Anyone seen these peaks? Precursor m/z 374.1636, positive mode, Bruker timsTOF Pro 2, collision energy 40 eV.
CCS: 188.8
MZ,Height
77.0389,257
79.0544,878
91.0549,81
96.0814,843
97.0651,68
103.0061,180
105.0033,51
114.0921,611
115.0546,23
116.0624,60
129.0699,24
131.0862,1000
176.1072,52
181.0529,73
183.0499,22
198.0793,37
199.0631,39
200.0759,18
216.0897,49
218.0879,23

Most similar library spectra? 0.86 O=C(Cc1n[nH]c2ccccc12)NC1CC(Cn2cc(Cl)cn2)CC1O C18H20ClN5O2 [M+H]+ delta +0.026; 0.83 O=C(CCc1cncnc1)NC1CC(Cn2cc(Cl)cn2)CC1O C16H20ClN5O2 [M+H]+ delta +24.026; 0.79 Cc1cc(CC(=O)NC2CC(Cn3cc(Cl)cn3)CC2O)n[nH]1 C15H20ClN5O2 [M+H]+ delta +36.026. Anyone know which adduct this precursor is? [M+H]+. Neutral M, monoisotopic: 373.1557. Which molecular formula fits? C20H24ClN3O2. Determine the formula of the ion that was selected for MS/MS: C20H25ClN3O2+. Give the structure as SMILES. O=C(Cc1cccc(C2CC2)c1)NC1CC(Cn2cc(Cl)cn2)CC1O.
